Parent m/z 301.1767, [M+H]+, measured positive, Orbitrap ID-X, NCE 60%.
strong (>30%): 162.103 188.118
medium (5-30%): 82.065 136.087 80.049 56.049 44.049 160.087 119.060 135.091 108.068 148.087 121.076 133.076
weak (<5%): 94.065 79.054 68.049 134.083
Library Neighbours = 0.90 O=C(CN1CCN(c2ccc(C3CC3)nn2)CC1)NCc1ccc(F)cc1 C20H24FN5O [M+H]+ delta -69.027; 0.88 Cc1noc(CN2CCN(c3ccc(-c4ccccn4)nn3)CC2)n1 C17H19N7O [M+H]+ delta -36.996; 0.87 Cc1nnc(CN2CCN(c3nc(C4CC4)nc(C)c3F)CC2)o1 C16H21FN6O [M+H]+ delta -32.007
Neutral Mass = 300.1699
Candidate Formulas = C15H28N2S2 (+0.1 ppm), C11H25FN2O6 (-0.8 ppm), C15H20N6O (-1.5 ppm), C7H22ClFN10 (-2.4 ppm); 9 CHNOPSFCl formulas within 5 ppm
Formula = C15H20N6O
Fragments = 188.118 C11H14N3+, 162.103 C9H12N3+, 136.087 C7H10N3+, 82.065 C5H8N+, 80.049 C5H6N+
Smiles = Cc1nc(CN2CCN(c3ccc(C4CC4)nn3)CC2)no1
